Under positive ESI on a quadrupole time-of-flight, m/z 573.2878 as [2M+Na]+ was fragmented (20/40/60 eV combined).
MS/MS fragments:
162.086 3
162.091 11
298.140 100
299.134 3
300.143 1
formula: C12H17N7O
smiles: CC(C)(C)N1CC(Nc2ccc3nnnn3n2)CC1=O
name: 1-tert-butyl-4-({[1,2,3,4]tetrazolo[1,5-b]pyridazin-6-yl}amino)pyrrolidin-2-one
